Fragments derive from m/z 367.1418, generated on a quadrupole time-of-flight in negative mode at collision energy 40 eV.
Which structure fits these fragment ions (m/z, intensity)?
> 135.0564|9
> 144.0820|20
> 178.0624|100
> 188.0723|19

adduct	[M-H]-
candidate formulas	C13H26Cl2N6O2 (-1.0 ppm), C9H24ClF3N8S (+1.5 ppm), C19H20N4O4 (+1.7 ppm), C20H21FN4S (+5.4 ppm), C16H30Cl2N2OS (+9.5 ppm); 84 CHNOPSFCl formulas within 10 ppm
formula	C19H20N4O4
fragments	188.0723 C11H10NO2-, 178.0624 C8H8N3O2-, 144.0820 C10H10N-
smiles	Cc1cc(C)cc(C(=O)NCC(=O)Nc2cc(C(N)=O)cc(C(N)=O)c2)c1
